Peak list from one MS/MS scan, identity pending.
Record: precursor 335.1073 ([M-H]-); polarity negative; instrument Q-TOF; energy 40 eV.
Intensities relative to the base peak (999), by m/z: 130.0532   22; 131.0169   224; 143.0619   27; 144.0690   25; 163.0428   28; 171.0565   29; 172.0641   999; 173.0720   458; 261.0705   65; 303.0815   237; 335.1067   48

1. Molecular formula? C16H20N2O4S
2. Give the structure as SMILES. COC(CS(=O)(=O)Nc1cccc(-c2ncco2)c1C)C1CC1
3. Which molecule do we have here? 2-cyclopropyl-2-methoxy-N-[2-methyl-3-(1,3-oxazol-2-yl)phenyl]ethane-1-sulfonamide
